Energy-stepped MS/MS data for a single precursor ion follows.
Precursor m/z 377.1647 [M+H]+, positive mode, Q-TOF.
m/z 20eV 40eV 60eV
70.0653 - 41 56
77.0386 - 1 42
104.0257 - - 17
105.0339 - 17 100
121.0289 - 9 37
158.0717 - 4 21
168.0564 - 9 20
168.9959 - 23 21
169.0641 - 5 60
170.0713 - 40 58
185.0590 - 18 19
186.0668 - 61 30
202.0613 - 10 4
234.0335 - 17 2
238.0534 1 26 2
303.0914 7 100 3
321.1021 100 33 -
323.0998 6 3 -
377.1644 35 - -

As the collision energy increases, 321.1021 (C14H17N4O3S+) gives way to 105.0339 (C7H5O+) as the dominant ion.
Question: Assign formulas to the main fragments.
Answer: 321.1021 C14H17N4O3S+; 303.0914 C14H15N4O2S+; 238.0534 C11H12NO3S+; 234.0335 C10H8N3O2S+; 186.0668 C10H8N3O+; 170.0713 C10H8N3+; 168.9959 C7H5O3S+; 168.0564 C10H6N3+
Question: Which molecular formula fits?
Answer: C18H24N4O3S
Question: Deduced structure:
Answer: CCC(C)n1nccc1NC(=O)c1cccc(S(=O)(=O)N2CCCC2)c1
